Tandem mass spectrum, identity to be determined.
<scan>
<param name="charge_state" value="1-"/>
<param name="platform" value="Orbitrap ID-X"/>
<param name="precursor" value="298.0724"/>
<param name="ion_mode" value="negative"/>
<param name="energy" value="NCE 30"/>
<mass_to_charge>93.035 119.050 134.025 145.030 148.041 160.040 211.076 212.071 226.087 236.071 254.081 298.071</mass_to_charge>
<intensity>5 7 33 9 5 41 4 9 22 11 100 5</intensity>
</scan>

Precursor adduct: [M-H]-. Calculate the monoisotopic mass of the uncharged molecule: 299.0794. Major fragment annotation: 254.081 C15H12NO3-; 236.071 C15H10NO2-; 226.087 C14H12NO2-; 160.040 C9H6NO2-; 134.025 C7H4NO2-. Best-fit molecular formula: C16H13NO5. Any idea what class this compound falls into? Hydroxycinnamic acids and derivatives. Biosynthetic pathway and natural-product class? Alkaloids; Anthranilic acid alkaloids; Anthranillic acid derivatives. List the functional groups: carboxylic acid; amide; phenol; benzene ring. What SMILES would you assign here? O=C(C=Cc1ccc(O)cc1)Nc1ccc(O)cc1C(=O)O. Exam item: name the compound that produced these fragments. Avenanthramide A.
